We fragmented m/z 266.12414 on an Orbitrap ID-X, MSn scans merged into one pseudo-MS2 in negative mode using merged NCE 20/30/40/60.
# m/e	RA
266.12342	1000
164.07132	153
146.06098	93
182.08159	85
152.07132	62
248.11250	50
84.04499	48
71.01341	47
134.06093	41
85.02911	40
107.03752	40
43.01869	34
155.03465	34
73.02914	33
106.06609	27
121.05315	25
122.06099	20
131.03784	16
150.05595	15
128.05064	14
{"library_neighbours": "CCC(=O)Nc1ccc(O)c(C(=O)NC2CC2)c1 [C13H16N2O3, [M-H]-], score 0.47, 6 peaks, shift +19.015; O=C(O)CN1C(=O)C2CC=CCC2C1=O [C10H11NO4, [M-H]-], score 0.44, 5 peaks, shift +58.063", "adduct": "[M-H]-", "formula": "C10H21NO7", "fragments": "248.11250 C10H18NO6-; 182.08159 C9H12NO3-; 152.07132 C8H10NO2-; 84.04499 C4H6NO-; 71.01341 C3H3O2-", "name": "voglibose", "smiles": "OCC(CO)NC1CC(O)(CO)C(O)C(O)C1O"}
